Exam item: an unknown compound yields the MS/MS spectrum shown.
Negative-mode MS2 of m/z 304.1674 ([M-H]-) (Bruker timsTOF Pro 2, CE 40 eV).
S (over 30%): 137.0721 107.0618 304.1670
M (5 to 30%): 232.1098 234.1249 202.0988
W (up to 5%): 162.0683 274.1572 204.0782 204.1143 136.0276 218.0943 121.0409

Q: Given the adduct [M-H]-, what is the neutral mass? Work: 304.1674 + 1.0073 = 305.1747 Da.
The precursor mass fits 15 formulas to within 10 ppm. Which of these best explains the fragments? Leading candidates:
C9H23N9OS +0.2 ppm, 92%
C16H23N3O3 +2.4 ppm, 100%
C10H24N7O2P +5.8 ppm, 97%
C9H20FN9O2 +7.5 ppm, 100%
Tie-break: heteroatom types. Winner C16H23N3O3 (+2.4 ppm, RDBE 7); runner-up C9H20FN9O2 needs more element kinds.
Identify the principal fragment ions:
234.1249 C12H16N3O2-, loss of C4H6O
232.1098 C12H14N3O2-, loss of C4H8O
202.0988 C11H12N3O-, loss of C5H10O2
137.0721 C7H9N2O-, loss of C9H13NO2
107.0618 C6H7N2-, loss of C10H15NO3
Annotated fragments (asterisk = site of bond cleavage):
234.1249 *c1n[nH]cc1C(=O)NC1C2CCOC2C1(C)C
232.1098 *c1n[nH]cc1C(=O)NC1C2CCOC2C1(C)C
137.0721 *c1c[nH]nc1C1CCOC1
Record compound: N-{7,7-dimethyl-2-oxabicyclo[3.2.0]heptan-6-yl}-3-(oxolan-3-yl)-1H-pyrazole-4-carboxamide [C16H23N3O3] c1(C(=O)NC2C3CCOC3C2(C)C)c[nH]nc1C1CCOC1
